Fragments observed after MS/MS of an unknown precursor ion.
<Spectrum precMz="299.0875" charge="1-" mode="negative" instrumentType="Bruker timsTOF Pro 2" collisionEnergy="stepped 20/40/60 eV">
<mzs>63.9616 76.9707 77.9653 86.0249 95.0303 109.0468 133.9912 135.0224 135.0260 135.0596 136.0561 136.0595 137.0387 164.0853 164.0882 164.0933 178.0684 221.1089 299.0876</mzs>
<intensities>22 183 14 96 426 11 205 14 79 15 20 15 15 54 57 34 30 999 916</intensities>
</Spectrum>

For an [M-H]- ion, the uncharged species has mass 299.0875 + 1.0073 = 300.0948 Da.
Candidates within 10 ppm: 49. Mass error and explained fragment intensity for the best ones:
C13H17FN2O3S +1.3 ppm, 100%
C10H18F2N2O4S -2.5 ppm, 97%
C7H18FN6O2PS +4.7 ppm, 91%
C16H16N2O2S +5.1 ppm, 86%
C8H20N4O4S2 +7.3 ppm, 96%
C13H17FN2O3S (+1.3 ppm, RDBE 6) gives the best fit to the product ions.
Subformula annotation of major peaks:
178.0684 C10H9FNO-, loss of C3H7NO2S
164.0882 C10H11FN-, loss of C3H5NO3S
135.0260 C8H4FO-, loss of C5H12N2O2S
133.9912 C3H4NO3S-, loss of C10H12FN
95.0303 C6H4F-, loss of C7H12N2O3S
76.9707 CHO2S-, loss of C12H15FN2O
Fragment-to-structure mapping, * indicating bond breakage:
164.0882 *N1CCCC1c1cccc(F)c1
133.9912 *C(=O)CS(=O)(=O)NC
95.0303 *c1cccc(F)c1
76.9707 *CS(*)(=O)=O
The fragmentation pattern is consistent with c1ccc(C2CCCN2C(=O)CS(=O)(=O)NC)cc1F, formula C13H17FN2O3S.
